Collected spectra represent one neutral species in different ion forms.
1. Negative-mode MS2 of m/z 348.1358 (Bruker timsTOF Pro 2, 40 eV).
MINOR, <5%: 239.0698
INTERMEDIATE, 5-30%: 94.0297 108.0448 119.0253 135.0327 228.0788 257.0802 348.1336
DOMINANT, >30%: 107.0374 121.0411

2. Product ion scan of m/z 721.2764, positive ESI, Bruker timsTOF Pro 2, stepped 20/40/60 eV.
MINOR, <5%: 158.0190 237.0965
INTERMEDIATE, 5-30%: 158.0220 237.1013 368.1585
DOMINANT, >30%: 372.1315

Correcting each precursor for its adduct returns 349.1431 from 348.1358 as [M-H]-, 349.1436 from 721.2764 as [2M+Na]+.
Question: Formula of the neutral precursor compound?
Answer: C20H19N3O3
Question: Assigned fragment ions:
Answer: from the [M-H]- precursor, 135.0327 C7H5NO2-, 121.0411 C6H5N2O-, 119.0253 C6H3N2O-, 107.0374 C6H5NO-, 94.0297 C5H4NO-
Question: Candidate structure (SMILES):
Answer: Cc1ccc(C(=O)NCc2cccnc2OCc2ccccc2)c(=O)[nH]1
